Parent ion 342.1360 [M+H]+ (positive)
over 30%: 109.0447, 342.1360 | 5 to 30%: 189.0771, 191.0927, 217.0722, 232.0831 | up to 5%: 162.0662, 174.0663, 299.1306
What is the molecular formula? C17H16FN5O2. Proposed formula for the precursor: C17H17FN5O2+. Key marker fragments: 109.0447 = fluorobenzyl. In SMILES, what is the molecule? O=C(NCc1ccc(F)cc1)N1CCc2nc3cc[nH]n3c(=O)c2C1. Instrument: Orbitrap ID-X. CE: 20% (normalized).
